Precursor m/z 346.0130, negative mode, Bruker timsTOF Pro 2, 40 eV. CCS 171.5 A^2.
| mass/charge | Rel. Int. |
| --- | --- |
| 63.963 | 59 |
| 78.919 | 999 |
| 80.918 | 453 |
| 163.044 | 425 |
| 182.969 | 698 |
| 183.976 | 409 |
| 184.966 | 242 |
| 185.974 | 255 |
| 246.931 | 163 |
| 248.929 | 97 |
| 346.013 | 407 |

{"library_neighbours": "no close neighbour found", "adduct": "[M-H]-", "formula": "C13H18BrNO3S", "fragments": "246.931 C7H6BrNO2S-, 183.976 C7H7BrN-, 163.044 C6H11O3S-, 78.919 Br-, 63.963 O2S-", "diagnostic_ions": "78.919 = bromide", "groups": "aniline nitrogen, sulfonamide, benzene ring, aryl bromide", "smiles": "Cc1cc(Br)ccc1NS(=O)(=O)CC1CCCCO1"}
